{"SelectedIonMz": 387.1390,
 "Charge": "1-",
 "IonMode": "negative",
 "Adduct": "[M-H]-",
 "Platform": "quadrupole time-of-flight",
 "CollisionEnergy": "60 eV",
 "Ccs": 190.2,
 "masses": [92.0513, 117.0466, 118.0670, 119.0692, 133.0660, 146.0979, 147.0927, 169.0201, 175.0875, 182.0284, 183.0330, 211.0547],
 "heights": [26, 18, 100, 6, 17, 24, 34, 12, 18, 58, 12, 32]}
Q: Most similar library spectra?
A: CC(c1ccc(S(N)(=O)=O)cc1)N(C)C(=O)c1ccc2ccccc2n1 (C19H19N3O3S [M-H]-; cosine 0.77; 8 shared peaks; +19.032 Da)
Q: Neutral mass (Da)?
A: 388.1457
Q: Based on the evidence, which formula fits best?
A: C20H24N2O4S
Q: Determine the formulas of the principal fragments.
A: 211.0547 C9H11N2O2S-, 182.0284 C8H8NO2S-, 118.0670 C8H8N-
Q: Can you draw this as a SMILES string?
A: C1CCc2cc(OCC(=O)N(C)C(C)c3ccc(S(N)(=O)=O)cc3)ccc21
